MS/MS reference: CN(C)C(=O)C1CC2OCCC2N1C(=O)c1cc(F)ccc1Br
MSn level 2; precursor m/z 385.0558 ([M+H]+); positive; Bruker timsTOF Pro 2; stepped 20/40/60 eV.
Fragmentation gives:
172.9404 189; 200.9361 999; 312.0042 554; 339.9986 43;
385.0570 82
